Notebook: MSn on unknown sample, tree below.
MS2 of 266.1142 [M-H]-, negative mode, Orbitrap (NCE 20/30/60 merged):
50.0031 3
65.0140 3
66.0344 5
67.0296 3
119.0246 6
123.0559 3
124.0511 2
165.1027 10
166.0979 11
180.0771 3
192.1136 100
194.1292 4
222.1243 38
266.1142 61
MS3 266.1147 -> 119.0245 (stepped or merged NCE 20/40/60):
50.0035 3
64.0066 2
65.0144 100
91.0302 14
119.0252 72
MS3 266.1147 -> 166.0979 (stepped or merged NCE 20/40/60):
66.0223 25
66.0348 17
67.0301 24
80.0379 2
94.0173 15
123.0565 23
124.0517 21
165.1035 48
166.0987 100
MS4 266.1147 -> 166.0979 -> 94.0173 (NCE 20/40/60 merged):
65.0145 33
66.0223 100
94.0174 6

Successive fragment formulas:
C12H16N3O4- -(C6H13NO3)-> C6H3N2O-
C12H16N3O4- -(C4H4O3)-> C8H12N3O- -(C4H10N)-> C4H2N2O-
Which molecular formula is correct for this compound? C12H17N3O4. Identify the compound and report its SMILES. CCCN(CC(=O)O)C(=O)c1cnc2n1CCOC2.
